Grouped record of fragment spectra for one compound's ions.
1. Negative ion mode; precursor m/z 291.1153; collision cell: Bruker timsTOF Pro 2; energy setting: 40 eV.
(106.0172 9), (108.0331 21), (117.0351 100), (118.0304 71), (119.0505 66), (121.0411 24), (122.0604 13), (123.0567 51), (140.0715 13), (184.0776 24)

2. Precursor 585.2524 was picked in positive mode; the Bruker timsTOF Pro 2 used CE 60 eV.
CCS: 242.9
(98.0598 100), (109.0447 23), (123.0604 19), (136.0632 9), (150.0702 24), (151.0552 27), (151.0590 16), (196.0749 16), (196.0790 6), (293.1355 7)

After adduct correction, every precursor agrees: 292.1226 from 291.1153 as [M-H]-; 292.1226 from 585.2524 as [2M+H]+.
formula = C15H17FN2O3
fragments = from the [M-H]- precursor, 123.0567 C6H7N2O-; 121.0411 C6H5N2O-; 119.0505 C8H7O-; 117.0351 C8H5O-; 108.0331 C5H4N2O-
smiles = c1cccc(F)c1C1(NC(=O)C2CCC(=O)N2C)COC1
